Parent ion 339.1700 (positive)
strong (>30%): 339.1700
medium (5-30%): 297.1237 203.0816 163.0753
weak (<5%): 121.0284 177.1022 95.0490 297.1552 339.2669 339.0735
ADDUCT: [M+H]+
CANDIDATE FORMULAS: C17H26ClF3O (+0.9 ppm), C20H22N2O3 (-0.9 ppm), C17H23FN2O4 (-4.3 ppm); 21 CHNOPSFCl formulas within 5 ppm
FORMULA: C20H22N2O3
PRECURSOR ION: C20H23N2O3+
FRAGMENTS: 297.1237 C17H17N2O3+, 203.0816 C11H11N2O2+, 163.0753 C10H11O2+
GROUPS: amide; benzene ring
SMILES: C(C)(C)Oc1ccc(C(=O)Nc2ccc3c(c2)N(C(C)=O)CC3)cc1
INSTRUMENT: Orbitrap ID-X
COLLISION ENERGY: NCE 20
